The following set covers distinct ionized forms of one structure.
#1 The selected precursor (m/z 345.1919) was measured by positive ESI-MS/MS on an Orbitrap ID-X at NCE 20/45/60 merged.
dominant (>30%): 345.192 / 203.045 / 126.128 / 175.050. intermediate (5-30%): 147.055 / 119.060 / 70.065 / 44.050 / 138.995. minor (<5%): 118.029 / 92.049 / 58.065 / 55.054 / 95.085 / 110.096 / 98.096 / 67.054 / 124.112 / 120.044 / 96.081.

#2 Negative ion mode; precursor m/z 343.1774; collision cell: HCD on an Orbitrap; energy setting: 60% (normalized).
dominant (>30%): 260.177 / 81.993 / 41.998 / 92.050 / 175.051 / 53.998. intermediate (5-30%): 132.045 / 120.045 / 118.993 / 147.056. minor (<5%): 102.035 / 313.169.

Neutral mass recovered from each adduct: 344.1846 from 345.1919 as [M+H]+; 344.1847 from 343.1774 as [M-H]-.
Formula: C18H24N4O3
Fragments: from the [M-H]- precursor, 260.177 C15H22N3O-, 175.051 C9H7N2O2-, 92.050 C6H6N-, 81.993 C3NO2-, 41.998 CNO-
Smiles: C1CN(C)CCC1CCNC(=O)c1ccc2c(c1)NC(=O)CNC2=O
Name: N-[2-(1-methylpiperidin-4-yl)ethyl]-2,5-dioxo-2,3,4,5-tetrahydro-1H-1,4-benzodiazepine-8-carboxamide
